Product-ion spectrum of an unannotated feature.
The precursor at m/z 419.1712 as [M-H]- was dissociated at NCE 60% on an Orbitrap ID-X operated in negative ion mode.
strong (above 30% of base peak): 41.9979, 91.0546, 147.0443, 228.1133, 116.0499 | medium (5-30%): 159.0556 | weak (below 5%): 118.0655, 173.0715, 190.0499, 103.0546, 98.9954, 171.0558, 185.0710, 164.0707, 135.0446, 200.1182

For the [M-H]- case the neutral comes to 419.1712 + 1.0073 = 420.1785 Da.
For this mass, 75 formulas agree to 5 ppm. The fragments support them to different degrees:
C18H24F4N4O3 +0.1 ppm, 100%
C17H25N8O3P -0.6 ppm, 100%
C23H24N4O4 -3.0 ppm, 100%
Result: C23H24N4O4 (-3.0 ppm, RDBE 14). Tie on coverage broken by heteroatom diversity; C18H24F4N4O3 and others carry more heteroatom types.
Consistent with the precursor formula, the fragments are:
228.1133 C13H14N3O-, loss of C10H9NO3
147.0443 C9H7O2-, loss of C14H16N4O2
116.0499 C8H6N-, loss of C15H17N3O4
91.0546 C7H7-, loss of C16H16N4O4
41.9979 CNO-, loss of C22H23N3O3; cyanate
Fragmentation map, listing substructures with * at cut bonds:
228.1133 *N1CCN(C(=O)c2cc3ccccc3[nH]2)CC1
147.0443 *C(Cc1ccccc1)C(=O)O
116.0499 *c1cc2ccccc2[nH]1
91.0546 *Cc1ccccc1
With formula C23H24N4O4, the structure that explains the spectrum is O=C(O)C(Cc1ccccc1)NC(=O)N1CCN(C(=O)c2cc3ccccc3[nH]2)CC1.
